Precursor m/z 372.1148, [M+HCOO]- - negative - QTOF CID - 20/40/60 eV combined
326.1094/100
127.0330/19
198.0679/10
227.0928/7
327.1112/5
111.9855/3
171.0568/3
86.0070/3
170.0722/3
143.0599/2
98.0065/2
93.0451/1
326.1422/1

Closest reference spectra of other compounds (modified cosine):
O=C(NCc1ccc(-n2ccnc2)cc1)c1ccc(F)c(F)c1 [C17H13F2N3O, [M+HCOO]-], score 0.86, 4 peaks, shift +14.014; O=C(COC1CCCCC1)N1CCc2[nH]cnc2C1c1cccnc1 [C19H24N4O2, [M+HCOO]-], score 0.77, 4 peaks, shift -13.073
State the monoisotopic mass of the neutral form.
327.1154
Candidate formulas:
C7H17F4N5O5 (0.0 ppm), C16H17N5OS (+3.7 ppm), C12H20ClF6N (-6.9 ppm), C18H18ClN3O (+8.4 ppm), C17H18N3O2P (+9.0 ppm); 50 CHNOPSFCl formulas within 10 ppm
Give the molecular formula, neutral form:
C16H17N5OS
Product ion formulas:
326.1094 C16H16N5OS-; 227.0928 C12H11N4O-; 198.0679 C11H8N3O-; 127.0330 C5H7N2S-; 86.0070 C3H4NS-
Which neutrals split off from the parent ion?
CH2O2 (formic acid from the adduct) to 326.1094
Calc. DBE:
11
Q: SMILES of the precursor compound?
Cc1ncc(CNC(=O)NCc2cccc(-n3cccn3)c2)s1
